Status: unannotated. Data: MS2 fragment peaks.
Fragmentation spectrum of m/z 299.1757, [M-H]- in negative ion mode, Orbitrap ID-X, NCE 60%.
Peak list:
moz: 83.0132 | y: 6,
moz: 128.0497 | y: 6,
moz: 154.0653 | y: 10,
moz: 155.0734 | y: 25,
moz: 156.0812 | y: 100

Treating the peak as [M-H]- leaves a neutral of 299.1757 + 1.0073 = 300.1830 Da.
Within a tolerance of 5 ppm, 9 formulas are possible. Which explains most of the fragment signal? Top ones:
C13H25ClN6 +0.2 ppm, 0%
C8H22F2N8O2 -1.3 ppm, 75%
C11H21FN8O +2.5 ppm, 17%
C18H24N2O2 -2.7 ppm, 100%
C9H26FN6O2P -3.0 ppm, 75%
Highest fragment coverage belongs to C18H24N2O2, which deviates by -2.7 ppm and has RDBE 8.
Assigned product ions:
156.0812 C11H10N-, loss of C7H13NO2
155.0734 C11H9N-, loss of C7H14NO2
154.0653 C11H8N-, loss of C7H15NO2
128.0497 C9H6N-, loss of C9H17NO2
83.0132 C4H3O2-, loss of C14H20N2
Possible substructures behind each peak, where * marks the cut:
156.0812 *CCC(*)c1c[nH]c2ccccc12
155.0734 *CCC(*)c1c[nH]c2ccccc12
154.0653 *CCC(*)c1c[nH]c2ccccc12
128.0497 *C(*)c1c[nH]c2ccccc12
So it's CC(C)OCCCN1C(=O)CCC1c1c[nH]c2ccccc12, which fits C18H24N2O2.
